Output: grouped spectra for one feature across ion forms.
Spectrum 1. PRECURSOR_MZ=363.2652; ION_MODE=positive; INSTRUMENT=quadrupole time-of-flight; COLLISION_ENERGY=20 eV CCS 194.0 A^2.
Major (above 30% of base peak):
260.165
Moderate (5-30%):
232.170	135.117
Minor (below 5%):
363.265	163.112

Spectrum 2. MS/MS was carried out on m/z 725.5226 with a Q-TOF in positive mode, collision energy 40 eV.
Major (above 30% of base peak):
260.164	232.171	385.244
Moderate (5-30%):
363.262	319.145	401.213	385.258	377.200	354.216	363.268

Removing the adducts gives 362.2579 from 363.2652 as [M+H]+; 362.2577 from 725.5226 as [2M+H]+.
FORMULA	C21H34N2O3
FRAGMENTS	from the [2M+H]+ precursor, 363.262 C21H35N2O3+, 260.164 C16H22NO2+, 232.171 C15H22NO+
SMILES	C1C2CC3CC1CC(C(=O)N1CCCC1C(=O)NC(CC)COC)(C3)C2
NAME	1-(adamantane-1-carbonyl)-N-(1-methoxybutan-2-yl)pyrrolidine-2-carboxamide
